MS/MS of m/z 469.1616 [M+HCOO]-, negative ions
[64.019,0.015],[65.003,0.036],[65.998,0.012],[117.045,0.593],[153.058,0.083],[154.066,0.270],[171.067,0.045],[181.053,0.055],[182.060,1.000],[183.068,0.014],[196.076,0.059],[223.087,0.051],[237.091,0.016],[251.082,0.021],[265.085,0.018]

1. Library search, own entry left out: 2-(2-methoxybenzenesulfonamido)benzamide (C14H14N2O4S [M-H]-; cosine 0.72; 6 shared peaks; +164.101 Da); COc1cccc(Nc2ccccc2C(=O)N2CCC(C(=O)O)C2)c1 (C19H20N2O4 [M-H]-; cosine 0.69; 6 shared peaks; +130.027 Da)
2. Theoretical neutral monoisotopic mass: 424.1648
3. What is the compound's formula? C24H20N6O2
4. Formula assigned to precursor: C25H21N6O4-
5. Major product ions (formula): 223.087 C14H11N2O-, 171.067 C9H7N4-, 117.045 C7H5N2-
6. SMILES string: Cc1ccc(-c2cc(C(=O)NCc3nncn3-c3ccccc3)c3c(C)noc3n2)cc1
7. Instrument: Orbitrap ID-X
8. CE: NCE 60%
